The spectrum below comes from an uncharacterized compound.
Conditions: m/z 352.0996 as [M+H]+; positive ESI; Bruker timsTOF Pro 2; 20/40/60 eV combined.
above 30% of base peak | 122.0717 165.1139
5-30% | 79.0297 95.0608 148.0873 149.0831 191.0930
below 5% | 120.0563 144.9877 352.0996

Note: [M+H]+ assumed; M = 352.0996 - 1.0073 = 351.0923 Da.
Taking C15H18ClN5OS from the 99 candidates at 10 ppm (+0.8 ppm error, RDBE 9).
Major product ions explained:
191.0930 C9H11N4O+, loss of C6H8ClNS
165.1139 C8H13N4+, loss of C7H6ClNOS
148.0873 C8H10N3+, loss of C7H9ClN2OS
122.0717 C6H8N3+, loss of C9H11ClN2OS
95.0608 C5H7N2+, loss of C10H12ClN3OS
79.0297 C4H3N2+, loss of C11H16ClN3OS
Structural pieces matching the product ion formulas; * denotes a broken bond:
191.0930 *C(=O)N1CCN(c2cnccn2)CC1
165.1139 *N1CCN(c2cnccn2)CC1
148.0873 *CCN(CC*)c1cnccn1
79.0297 *c1cnccn1
Result: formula C15H18ClN5OS, SMILES C1CN(C(=O)NCCc2ccc(Cl)s2)CCN1c1cnccn1
